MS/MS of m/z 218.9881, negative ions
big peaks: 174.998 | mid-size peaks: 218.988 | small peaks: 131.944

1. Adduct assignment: [M-H]-
2. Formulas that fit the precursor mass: C5H7ClF2O5 (+1.7 ppm), C9HF5O (+2.8 ppm), C8H9ClO3S (-3.3 ppm); 10 CHNOPSFCl formulas within 5 ppm
3. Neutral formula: C8H9ClO3S
4. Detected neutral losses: CO2 (carbon dioxide) to 174.998
5. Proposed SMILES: O(c1cc(C(=O)O)sc1Cl)C(C)C
6. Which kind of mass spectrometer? Orbitrap ID-X
7. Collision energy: NCE 15
